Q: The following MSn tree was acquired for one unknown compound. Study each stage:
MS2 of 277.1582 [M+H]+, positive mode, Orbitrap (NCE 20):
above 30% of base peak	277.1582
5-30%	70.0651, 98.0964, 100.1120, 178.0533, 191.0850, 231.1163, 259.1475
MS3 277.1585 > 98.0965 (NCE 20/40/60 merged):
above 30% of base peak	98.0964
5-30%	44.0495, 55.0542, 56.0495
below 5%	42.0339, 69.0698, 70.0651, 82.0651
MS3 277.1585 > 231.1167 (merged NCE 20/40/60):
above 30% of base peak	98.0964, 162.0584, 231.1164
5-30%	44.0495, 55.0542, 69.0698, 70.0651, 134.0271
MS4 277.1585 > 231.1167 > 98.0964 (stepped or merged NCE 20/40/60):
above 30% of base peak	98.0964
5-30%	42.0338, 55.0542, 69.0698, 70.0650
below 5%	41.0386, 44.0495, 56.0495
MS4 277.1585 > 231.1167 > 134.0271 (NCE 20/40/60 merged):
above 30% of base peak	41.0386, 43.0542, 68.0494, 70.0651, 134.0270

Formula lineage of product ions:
C12H25N2O3S+ -(C6H13NO3S)-> C6H12N+
C12H25N2O3S+ -(C2H6O)-> C10H19N2O2S+ -(C4H7NO2S)-> C6H12N+
C12H25N2O3S+ -(C2H6O)-> C10H19N2O2S+ -(C6H11N)-> C4H8NO2S+
formula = C12H24N2O3S
name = 2-[1-(azepane-1-sulfonyl)pyrrolidin-2-yl]ethan-1-ol
smiles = C(CO)C1CCCN1S(=O)(=O)N1CCCCCC1
